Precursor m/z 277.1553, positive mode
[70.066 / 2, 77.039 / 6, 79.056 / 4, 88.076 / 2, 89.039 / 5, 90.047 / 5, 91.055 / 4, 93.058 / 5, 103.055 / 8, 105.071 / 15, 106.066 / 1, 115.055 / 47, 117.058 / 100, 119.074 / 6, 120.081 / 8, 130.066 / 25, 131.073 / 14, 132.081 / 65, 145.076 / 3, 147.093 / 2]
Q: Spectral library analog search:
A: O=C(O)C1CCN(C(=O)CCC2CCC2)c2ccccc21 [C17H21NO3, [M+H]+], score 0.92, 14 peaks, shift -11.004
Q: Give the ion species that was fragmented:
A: [M+H]+
Q: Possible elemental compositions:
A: C12H21FN2O4 (-1.9 ppm), C15H20N2O3 (+2.3 ppm), C13H22F2N2S (+3.1 ppm), C13H17FN6 (-6.7 ppm); 14 CHNOPSFCl formulas within 10 ppm
Q: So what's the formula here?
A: C15H20N2O3
Q: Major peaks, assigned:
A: 132.081 C9H10N+, 131.073 C9H9N+, 130.066 C9H8N+, 120.081 C8H10N+, 117.058 C8H7N+, 115.055 C9H7+, 105.071 C8H9+, 103.055 C8H7+
Q: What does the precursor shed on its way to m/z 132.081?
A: C6H11NO3
Q: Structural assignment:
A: CCC(C(=O)O)N1CCc2c(cccc2NC(C)=O)C1
Q: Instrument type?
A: Bruker timsTOF Pro 2
Q: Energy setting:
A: 60 eV
Q: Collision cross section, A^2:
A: 163.4
